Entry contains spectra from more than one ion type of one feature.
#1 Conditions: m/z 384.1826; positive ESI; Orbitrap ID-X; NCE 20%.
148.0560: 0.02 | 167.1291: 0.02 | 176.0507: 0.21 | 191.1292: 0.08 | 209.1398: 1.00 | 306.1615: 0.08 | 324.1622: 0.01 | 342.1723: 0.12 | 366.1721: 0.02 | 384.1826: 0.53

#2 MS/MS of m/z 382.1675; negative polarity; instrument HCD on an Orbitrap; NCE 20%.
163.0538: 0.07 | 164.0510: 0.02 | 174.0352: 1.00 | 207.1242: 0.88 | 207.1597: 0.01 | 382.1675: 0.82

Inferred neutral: 383.1753 from 384.1826 as [M+H]+, 383.1748 from 382.1675 as [M-H]-
- Elemental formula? C20H22FN5O2
- For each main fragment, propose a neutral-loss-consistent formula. from the [M+H]+ precursor, 342.1723 C18H21FN5O+, 209.1398 C10H17N4O+, 191.1292 C10H15N4+, 176.0507 C10H7FNO+
- Candidate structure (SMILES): C1C(c2[nH]ncc2NC(C)=O)CCCN1C(=O)Cc1c[nH]c2cc(F)ccc12
